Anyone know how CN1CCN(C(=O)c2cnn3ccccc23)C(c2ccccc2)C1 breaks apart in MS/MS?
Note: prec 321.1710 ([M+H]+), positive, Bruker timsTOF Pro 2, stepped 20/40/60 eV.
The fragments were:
{90.0340(7%); 117.0451(10%) C7H5N2+; 145.0403(100%) C8H5N2O+; 188.0823(10%) C10H10N3O+; 321.1709(2%) C19H21N4O+}
CCS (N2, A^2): 178.9
